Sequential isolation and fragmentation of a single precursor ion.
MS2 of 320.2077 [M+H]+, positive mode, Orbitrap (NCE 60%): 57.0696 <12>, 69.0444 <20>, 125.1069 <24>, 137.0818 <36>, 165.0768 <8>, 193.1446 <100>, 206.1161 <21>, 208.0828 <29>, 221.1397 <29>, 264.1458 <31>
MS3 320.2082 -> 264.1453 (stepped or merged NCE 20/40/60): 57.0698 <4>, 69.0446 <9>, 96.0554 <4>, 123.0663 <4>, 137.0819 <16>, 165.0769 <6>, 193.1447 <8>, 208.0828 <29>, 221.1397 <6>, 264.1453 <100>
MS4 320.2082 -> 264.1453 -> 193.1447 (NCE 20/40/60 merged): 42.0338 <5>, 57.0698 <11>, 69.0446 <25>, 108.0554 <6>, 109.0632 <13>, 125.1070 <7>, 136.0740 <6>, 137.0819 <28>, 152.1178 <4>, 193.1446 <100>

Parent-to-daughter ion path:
C16H26N5O2+ -(C4H8)-> C12H18N5O2+ -(C2HNO2)-> C10H17N4+
{"formula": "C16H25N5O2", "smiles": "c1(=O)n(CC(C)C)c(=O)c2c(nc3n2CCN3CC(C)C)n1C"}
